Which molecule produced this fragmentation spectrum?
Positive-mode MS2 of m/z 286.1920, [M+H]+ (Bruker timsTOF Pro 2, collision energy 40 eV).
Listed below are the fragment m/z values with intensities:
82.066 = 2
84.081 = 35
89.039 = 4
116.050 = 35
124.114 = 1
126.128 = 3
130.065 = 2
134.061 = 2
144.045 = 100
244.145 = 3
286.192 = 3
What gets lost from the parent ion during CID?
C3H6 (propene) to 244.145
Formula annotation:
C17H23N3O
Which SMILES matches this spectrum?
CC1CN(C(C)C)CC1NC(=O)c1cccc(CC#N)c1
